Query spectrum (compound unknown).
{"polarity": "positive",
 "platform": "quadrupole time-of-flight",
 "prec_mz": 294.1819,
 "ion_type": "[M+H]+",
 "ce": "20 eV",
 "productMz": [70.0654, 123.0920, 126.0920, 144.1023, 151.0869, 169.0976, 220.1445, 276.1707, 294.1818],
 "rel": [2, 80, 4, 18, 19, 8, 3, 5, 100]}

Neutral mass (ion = [M+H]+): 294.1819 - 1.0073 = 293.1746 Da.
Neutral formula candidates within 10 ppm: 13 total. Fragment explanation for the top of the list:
C8H23N9OS 0.0 ppm, 62%
C15H23N3O3 +2.3 ppm, 100%
C9H24N7O2P +5.8 ppm, 84%
C13H20FN7 -6.1 ppm, 59%
C8H20FN9O2 +7.6 ppm, 83%
The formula C15H23N3O3 best accounts for the observed fragments, at +2.3 ppm and RDBE 6.
Candidate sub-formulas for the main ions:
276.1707 C15H22N3O2+, loss of water (H2O)
151.0869 C8H11N2O+, loss of C7H13NO2
144.1023 C7H14NO2+, loss of C8H10N2O
126.0920 C7H12NO+, loss of C8H12N2O2
123.0920 C7H11N2+, loss of C8H13NO3
Substructure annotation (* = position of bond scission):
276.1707 *C(=O)C(C)CN(C(=O)Cc1c(C)nn(C)c1C)C1CC1
151.0869 *C(=O)Cc1c(C)nn(C)c1C
144.1023 *N(CC(C)C(=O)O)C1CC1
123.0920 *Cc1c(C)nn(C)c1C
The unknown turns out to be 3-[N-cyclopropyl-2-(1,3,5-trimethyl-1H-pyrazol-4-yl)acetamido]-2-methylpropanoic acid; its formula is C15H23N3O3 and its SMILES is Cc1nn(C)c(C)c1CC(=O)N(CC(C)C(=O)O)C1CC1.
